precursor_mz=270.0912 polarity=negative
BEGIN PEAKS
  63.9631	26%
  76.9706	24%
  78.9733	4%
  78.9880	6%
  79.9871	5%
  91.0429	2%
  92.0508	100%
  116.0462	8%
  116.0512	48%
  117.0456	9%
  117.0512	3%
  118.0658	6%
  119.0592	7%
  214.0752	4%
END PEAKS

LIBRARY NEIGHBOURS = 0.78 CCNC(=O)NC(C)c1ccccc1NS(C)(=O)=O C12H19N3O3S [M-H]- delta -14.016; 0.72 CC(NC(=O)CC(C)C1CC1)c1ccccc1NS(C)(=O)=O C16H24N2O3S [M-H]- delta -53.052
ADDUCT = [M-H]-
CANDIDATE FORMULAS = C11H17N3O3S (-2.2 ppm), C11H20ClF2NS (+4.3 ppm), C11H15ClFN5 (-5.6 ppm); 27 CHNOPSFCl formulas within 10 ppm
FORMULA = C11H17N3O3S
FRAGMENTS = 118.0658 C8H8N-; 116.0512 C8H6N-; 92.0508 C6H6N-; 76.9706 CHO2S-; 63.9631 O2S-
RDBE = 5
SMILES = CNC(=O)NC(C)c1ccccc1NS(C)(=O)=O
NAME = 1-[1-(2-methanesulfonamidophenyl)ethyl]-3-methylurea
INSTRUMENT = Bruker timsTOF Pro 2
COLLISION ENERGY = 60 eV
CCS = 160.1
